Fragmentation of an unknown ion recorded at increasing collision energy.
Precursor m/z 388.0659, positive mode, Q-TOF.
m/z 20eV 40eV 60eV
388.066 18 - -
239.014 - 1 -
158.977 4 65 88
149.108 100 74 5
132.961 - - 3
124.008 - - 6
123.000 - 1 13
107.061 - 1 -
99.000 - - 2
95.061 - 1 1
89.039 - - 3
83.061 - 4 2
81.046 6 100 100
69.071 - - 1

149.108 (C9H13N2+) rules the low-energy spectrum, and 81.046 (C4H5N2+) rules the high-energy one.
1. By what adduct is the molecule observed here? [M+H]+
2. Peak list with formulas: 158.977 C7H5Cl2+; 149.108 C9H13N2+; 81.046 C4H5N2+
3. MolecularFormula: C16H19Cl2N3O2S
4. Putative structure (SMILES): O=S(=O)(Cc1c(Cl)cccc1Cl)NCc1ccn(C2CCCC2)n1
